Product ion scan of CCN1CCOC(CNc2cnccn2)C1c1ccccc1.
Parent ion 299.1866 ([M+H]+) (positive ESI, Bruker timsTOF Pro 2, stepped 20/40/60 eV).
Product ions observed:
57.0701 = 57 C4H9+; 108.0569 = 1000 C5H6N3+; 141.0561 = 62 C10H7N+; 192.1382 = 897 C12H18NO+; 204.1357 = 966; 299.1878 = 690 C17H23N4O+
